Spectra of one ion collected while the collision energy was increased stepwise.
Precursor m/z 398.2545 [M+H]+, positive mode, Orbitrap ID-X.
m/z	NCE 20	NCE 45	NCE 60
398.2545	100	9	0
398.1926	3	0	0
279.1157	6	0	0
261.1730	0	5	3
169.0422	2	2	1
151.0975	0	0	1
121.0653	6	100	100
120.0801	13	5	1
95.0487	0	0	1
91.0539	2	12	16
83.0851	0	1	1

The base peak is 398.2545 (C22H32N5O2+) when the collision energy is low and 121.0653 (C8H9O+) when it is high.
Q: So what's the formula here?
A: C22H31N5O2
Q: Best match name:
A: 3-{1-[6-(ETHYLAMINO)PYRIMIDIN-4-YL]PIPERIDIN-4-YL}-N-[(4-METHOXYPHENYL)METHYL]PROPANAMIDE
Q: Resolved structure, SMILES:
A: CCNc1cc(N2CCC(CCC(=O)NCc3ccc(OC)cc3)CC2)ncn1
